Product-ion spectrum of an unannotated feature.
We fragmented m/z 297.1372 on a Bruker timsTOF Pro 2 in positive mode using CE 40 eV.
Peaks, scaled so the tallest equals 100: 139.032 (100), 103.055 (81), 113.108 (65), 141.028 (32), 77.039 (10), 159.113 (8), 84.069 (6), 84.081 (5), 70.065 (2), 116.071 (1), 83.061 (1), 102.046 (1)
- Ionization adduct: [M+H]+
- Neutral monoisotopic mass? 296.1292
- PRECURSOR_FORMULA: C15H22ClN2O2+
- The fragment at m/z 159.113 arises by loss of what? C8H7Cl
- Formula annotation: C15H21ClN2O2
- List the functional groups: carboxylic acid; tertiary amine; benzene ring; piperazine; aryl chloride
- Any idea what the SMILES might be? CC(C(=O)O)N1CCN(C(C)c2ccccc2Cl)CC1
